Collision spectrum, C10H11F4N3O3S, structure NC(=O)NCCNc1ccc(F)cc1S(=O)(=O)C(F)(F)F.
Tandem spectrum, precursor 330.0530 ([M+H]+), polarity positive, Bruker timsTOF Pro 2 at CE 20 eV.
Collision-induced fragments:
peaks:
  87.056: 1000  # C3H7N2O+
  287.048: 506  # C9H11F4N2O2S+
  180.070: 459
  313.027: 388  # C10H9F4N2O3S+
  270.021: 262  # C9H8F4NO2S+
  197.097: 199  # C9H12FN3O+
  330.054: 186  # C10H12F4N3O3S+
  137.064: 108
  154.091: 34  # C8H11FN2+
  124.056: 31
